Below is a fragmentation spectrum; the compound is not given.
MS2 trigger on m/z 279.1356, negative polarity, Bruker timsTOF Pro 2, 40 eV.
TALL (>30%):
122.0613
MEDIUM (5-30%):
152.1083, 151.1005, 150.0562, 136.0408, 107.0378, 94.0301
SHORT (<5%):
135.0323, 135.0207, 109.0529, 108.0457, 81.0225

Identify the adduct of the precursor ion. [M-H]-. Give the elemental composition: C14H20N2O4. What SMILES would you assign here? C1(N(CC(=O)O)C(=O)c2cc(C(CC)CC)no2)CC1.
